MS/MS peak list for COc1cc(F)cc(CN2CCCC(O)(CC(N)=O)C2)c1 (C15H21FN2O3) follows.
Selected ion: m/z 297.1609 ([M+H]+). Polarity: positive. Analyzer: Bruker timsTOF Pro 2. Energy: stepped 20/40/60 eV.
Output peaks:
83.0295 [10%]  91.0548 [8%]  95.0295 [3%]  96.0375 [9%]  96.0813 [4%]  109.0454 [32%]  124.0324 [3%]  139.0564 [100%]  168.0827 [3%]  234.1298 [26%]  236.1455 [2%]  238.1248 [3%]  262.1250 [4%]  279.1514 [71%]  297.1622 [88%]
